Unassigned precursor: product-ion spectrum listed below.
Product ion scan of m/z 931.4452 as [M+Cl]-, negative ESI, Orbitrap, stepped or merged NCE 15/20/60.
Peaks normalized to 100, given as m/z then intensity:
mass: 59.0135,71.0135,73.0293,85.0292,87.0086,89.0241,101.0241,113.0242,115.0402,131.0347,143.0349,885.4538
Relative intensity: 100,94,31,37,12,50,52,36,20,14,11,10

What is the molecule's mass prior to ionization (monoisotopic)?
896.4770
Report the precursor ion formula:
C46H72ClO17-
What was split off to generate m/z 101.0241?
C42H67ClO14
Which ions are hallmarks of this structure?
113.0242 = hexuronic-acid or hexose ring fragment, 59.0135 = acetate or sugar cross-ring ion
Neutral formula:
C46H72O17
Chemical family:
Lipids and lipid-like molecules > Steroids and steroid derivatives
SMILES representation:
CC(=O)OC1CC2=CCC3C4CC5OC6(CCC(C)CO6)C(C)C5C4(C)CCC3C2(C)C(OC2OC(C)C(O)C(OC3OCC(O)C(O)C3O)C2OC2OC(C)C(O)C(O)C2O)C1
Identity:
ophiopojaponin C
